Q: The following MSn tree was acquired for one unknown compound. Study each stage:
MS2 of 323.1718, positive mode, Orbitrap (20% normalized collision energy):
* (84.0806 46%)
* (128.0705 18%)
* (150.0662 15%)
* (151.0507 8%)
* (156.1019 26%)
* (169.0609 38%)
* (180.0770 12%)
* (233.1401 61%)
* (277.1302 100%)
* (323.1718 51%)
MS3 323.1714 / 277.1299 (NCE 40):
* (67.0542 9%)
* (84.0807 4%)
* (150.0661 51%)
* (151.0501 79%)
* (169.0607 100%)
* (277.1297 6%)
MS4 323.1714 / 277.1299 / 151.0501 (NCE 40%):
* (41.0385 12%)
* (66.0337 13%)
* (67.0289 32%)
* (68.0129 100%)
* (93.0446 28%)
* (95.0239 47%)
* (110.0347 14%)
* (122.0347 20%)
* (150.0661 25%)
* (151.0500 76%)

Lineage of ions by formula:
C15H23N4O4+, minus C2H6O gives C13H17N4O3+, minus C6H10N2O gives C7H7N2O2+
Adduct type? [M+H]+
Provide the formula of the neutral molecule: C15H22N4O4
Structure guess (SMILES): CCOC(=O)N1CCC(NC(=O)c2cc3n(n2)CCCO3)CC1
